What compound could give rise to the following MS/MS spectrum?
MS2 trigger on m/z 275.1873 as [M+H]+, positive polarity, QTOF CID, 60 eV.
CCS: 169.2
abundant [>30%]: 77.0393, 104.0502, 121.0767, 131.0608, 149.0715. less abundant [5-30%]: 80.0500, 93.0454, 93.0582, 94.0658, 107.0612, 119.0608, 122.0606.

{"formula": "C15H22N4O", "smiles": "CC(C)c1ncncc1C(=O)NCCN1CC=CCC1"}
